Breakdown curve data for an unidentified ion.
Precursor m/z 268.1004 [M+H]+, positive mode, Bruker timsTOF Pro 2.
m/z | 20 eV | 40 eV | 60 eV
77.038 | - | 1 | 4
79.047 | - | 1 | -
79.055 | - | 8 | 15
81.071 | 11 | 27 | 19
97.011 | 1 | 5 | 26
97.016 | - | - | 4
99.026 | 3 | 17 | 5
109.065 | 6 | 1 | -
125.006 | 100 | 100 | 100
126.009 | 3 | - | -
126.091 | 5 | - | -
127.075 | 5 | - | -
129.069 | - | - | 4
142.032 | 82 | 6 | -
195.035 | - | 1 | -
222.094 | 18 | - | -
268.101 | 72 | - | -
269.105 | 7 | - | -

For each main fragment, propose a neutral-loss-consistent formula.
222.094 C12H16NOS+; 142.032 C6H8NOS+; 125.006 C6H5OS+; 99.026 C5H7S+; 97.011 C5H5S+; 81.071 C6H9+; 79.055 C6H7+
Formula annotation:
C13H17NO3S
Write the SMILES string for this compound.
Cc1ccsc1C(=O)NC1CCC(C(=O)O)CC1
